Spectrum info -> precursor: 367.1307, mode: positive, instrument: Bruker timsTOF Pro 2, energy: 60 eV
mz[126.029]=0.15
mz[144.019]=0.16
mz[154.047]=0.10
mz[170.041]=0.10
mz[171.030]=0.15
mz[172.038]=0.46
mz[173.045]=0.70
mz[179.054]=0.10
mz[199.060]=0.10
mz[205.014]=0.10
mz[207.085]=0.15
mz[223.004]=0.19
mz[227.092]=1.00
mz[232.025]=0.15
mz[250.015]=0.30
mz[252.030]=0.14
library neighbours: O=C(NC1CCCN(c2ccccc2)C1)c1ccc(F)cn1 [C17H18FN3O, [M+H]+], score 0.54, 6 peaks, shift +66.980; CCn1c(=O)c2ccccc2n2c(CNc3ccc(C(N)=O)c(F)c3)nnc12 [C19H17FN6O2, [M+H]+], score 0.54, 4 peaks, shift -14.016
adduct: [M+H]+
neutral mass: 366.1225
formula: C15H21F3N2O3S
fragments: 250.015 C9H7F3NO2S+, 223.004 C8H6F3O2S+, 172.038 C8H5F3N+
rdbe: 5
groups: sulfone, alcohol, secondary amine, aniline nitrogen, benzene ring, piperidine, trifluoromethyl
smiles: CS(=O)(=O)c1ccc(N2CCC(NCCO)CC2)c(C(F)(F)F)c1
name: 2-({1-[4-methanesulfonyl-2-(trifluoromethyl)phenyl]piperidin-4-yl}amino)ethan-1-ol
